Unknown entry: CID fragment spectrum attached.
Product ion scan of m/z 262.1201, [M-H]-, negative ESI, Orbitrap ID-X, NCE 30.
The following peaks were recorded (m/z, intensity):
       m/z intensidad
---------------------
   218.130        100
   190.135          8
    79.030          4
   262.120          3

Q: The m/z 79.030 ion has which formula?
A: C4H3N2-
Q: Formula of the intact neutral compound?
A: C13H17N3O3
Q: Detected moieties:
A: carboxylic acid, amide
Q: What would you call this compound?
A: (S)-2-cyclohexyl-2-(pyrazine-2-carboxamido)acetic acid
Q: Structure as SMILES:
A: C1CCCC(C(NC(=O)c2cnccn2)C(=O)O)C1
